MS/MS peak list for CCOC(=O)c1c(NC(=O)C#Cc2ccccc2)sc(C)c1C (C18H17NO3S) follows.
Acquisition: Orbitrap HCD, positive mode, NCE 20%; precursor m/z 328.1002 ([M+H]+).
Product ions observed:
**Short [up to 5%]** 180.011 [C8H6NO2S+], 328.100 [C18H18NO3S+]
**Medium [5 to 30%]** 129.034 [C9H5O+], 256.079 [C15H14NOS+]
**Tall [over 30%]** 282.059 [C16H12NO2S+]
